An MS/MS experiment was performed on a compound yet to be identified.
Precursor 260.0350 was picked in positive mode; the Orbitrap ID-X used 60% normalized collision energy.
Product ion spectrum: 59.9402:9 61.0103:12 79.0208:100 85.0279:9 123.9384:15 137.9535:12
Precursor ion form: [M+Na]+
Which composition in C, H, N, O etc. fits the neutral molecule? C11H11NO3S
Write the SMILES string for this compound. O=C(O)CCN1C(=O)CSc2ccccc21
